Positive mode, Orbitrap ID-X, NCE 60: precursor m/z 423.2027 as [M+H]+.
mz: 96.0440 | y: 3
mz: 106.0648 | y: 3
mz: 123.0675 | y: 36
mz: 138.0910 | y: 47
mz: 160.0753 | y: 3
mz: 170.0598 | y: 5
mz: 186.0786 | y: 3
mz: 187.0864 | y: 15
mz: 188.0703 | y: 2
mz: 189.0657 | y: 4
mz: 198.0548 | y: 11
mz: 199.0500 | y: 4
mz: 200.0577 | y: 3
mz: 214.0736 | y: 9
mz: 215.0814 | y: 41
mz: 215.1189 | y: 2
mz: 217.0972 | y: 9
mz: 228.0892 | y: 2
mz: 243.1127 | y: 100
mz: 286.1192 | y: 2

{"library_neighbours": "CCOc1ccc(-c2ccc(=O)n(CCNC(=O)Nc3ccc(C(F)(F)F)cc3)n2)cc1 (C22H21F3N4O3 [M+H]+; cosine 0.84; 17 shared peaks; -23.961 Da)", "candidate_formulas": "C23H26N4O4 (0.0 ppm), C14H32ClFN4O7 (+2.5 ppm), C25H33Cl2F (+2.6 ppm), C20H27FN4O5 (-2.7 ppm); 66 CHNOPSFCl formulas within 5 ppm", "formula": "C23H26N4O4", "precursor_ion": "C23H27N4O4+", "fragments": "243.1127 C14H15N2O2+; 217.0972 C12H13N2O2+; 215.0814 C12H11N2O2+; 214.0736 C12H10N2O2+; 198.0548 C12H8NO2+; 187.0864 C11H11N2O+; 170.0598 C11H8NO+; 138.0910 C8H12NO+", "smiles": "CCOc1ccc(-c2ccc(=O)n(CCNC(=O)Nc3cc(C)ccc3OC)n2)cc1"}
